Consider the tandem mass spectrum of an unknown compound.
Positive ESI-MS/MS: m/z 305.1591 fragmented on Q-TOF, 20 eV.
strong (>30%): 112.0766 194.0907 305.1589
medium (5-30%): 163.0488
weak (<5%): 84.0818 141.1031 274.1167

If [M+H]+ is correct, the neutral compound is 305.1591 - 1.0073 = 304.1518 Da.
10 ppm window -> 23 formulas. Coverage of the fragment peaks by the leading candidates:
C9H21N8O2P -2.3 ppm, 80%
C13H19F3N4O +2.4 ppm, 100%
C11H16N10O +3.2 ppm, 100%
C11H24N6S2 +4.7 ppm, 100%
C10H20N6O5 +7.6 ppm, 100%
Peak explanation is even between C13H19F3N4O and C11H16N10O. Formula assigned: C13H19F3N4O (+2.4 ppm, RDBE 5).
MS2 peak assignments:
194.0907 C7H11F3N3+, loss of C6H9NO
163.0488 C6H6F3N2+, loss of C7H14N2O
112.0766 C6H10NO+, loss of C7H10F3N3
84.0818 C5H10N+, loss of C8H10F3N3O; tetrahydropyridinium (piperidine type)
The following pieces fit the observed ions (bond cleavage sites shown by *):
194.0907 *N(C)Cc1cn(C)nc1C(F)(F)F
163.0488 *Cc1cn(C)nc1C(F)(F)F
112.0766 *C(=O)C1CCNCC1
84.0818 *C1CCNCC1
Assigned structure CN(Cc1cn(C)nc1C(F)(F)F)C(=O)C1CCNCC1; molecular formula C13H19F3N4O.
